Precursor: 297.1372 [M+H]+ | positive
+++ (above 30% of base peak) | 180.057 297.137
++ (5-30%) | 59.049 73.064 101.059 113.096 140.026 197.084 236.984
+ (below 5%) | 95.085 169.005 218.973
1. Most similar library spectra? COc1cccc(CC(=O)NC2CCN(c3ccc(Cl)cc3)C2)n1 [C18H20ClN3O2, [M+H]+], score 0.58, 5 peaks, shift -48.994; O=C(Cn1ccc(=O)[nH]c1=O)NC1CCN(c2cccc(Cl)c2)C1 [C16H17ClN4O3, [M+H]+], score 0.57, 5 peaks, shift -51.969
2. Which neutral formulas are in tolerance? C8H21ClN8S (+0.3 ppm), C15H21ClN2O2 (+2.6 ppm), C14H21N2O3P (+3.2 ppm), C11H14F2N8 (-3.5 ppm), C13H17F5N2 (-4.3 ppm); 14 CHNOPSFCl formulas within 5 ppm
3. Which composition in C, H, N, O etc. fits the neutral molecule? C15H21ClN2O2
4. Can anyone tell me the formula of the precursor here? C15H22ClN2O2+
5. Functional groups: amide, methoxy, aniline nitrogen, benzene ring, pyrrolidine, aryl chloride
6. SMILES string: N1(c2ccc(Cl)cc2)CCC(NC(=O)C(C)COC)C1
7. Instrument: Orbitrap ID-X
8. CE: NCE 20%
